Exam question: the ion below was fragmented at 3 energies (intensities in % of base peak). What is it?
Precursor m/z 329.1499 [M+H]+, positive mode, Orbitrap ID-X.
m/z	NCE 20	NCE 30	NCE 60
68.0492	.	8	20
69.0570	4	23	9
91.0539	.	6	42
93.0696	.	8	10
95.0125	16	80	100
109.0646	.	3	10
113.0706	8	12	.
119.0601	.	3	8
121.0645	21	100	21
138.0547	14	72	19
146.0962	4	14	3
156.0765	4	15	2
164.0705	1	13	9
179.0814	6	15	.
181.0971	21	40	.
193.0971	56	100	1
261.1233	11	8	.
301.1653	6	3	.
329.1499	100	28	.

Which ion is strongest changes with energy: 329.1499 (C18H21N2O4+) at the low end, 95.0125 (C5H3O2+) at the high end.
{"fragments": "261.1233 C14H17N2O3+, 193.0971 C10H13N2O2+, 181.0971 C9H13N2O2+, 179.0814 C9H11N2O2+, 164.0705 C9H10NO2+, 146.0962 C10H12N+, 138.0547 C7H8NO2+, 121.0645 C8H9O+", "formula": "C18H20N2O4", "name": "1-[4-(furan-2-carbonyl)piperazin-1-yl]-2-(2-methylphenoxy)ethanone", "smiles": "Cc1ccccc1OCC(=O)N1CCN(C(=O)c2ccco2)CC1"}
